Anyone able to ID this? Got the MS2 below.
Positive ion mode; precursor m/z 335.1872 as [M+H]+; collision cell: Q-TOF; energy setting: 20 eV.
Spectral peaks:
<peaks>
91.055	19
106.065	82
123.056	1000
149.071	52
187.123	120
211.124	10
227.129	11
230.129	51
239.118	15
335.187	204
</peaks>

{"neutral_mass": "334.1794", "precursor_ion": "C20H23N4O+", "fragments": "230.129 C13H16N3O+, 149.071 C8H9N2O+, 123.056 C6H7N2O+, 106.065 C7H8N+", "formula": "C20H22N4O", "rdbe": "12", "groups": "amide; benzene ring; pyridine; pyrazole", "smiles": "Cc1c(C(=O)N(Cc2ccccc2)C(C)c2ccccn2)cnn1C"}
